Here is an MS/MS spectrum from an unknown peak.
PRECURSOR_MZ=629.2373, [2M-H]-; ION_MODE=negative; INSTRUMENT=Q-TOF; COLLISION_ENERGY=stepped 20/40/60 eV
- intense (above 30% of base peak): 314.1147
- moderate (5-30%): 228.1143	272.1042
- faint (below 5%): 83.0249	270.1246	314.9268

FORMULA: C16H17N3O4
GROUPS: carboxylic acid, amide, benzene ring, piperidine
SMILES: Cc1nc(-c2cccc(C(=O)N3CCC(C(=O)O)CC3)c2)no1
NAME: 1-[3-(5-methyl-1,2,4-oxadiazol-3-yl)benzoyl]piperidine-4-carboxylic acid
